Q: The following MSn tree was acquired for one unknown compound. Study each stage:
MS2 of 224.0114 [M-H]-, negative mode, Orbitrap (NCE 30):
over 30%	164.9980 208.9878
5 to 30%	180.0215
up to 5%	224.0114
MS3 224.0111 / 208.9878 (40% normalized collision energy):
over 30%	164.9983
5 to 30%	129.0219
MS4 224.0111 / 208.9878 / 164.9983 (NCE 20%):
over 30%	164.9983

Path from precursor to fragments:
C10H7ClNO3-, minus CH3 gives C9H4ClNO3-, minus CO2 gives C8H4ClNO-
1. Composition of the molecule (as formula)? C10H8ClNO3
2. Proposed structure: COc1cc2c(C(=O)O)c[nH]c2cc1Cl
